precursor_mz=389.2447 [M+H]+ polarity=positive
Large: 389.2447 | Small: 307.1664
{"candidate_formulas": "C23H28N6 (-0.3 ppm), C14H34ClFN6O3 (+2.4 ppm), C20H34F2N2OS (+3.7 ppm), C19H36ClF3O2 (+4.7 ppm); 21 CHNOPSFCl formulas within 5 ppm", "formula": "C23H28N6", "fragments": "307.1664 C17H19N6+", "groups": "secondary amine, pyridine, piperazine", "smiles": "c1cc2c(N3CCNCC3)nc(-c3ccnc(NC4CCCCC4)c3)cc2cn1", "instrument": "Orbitrap ID-X", "collision_energy": "NCE 20%"}
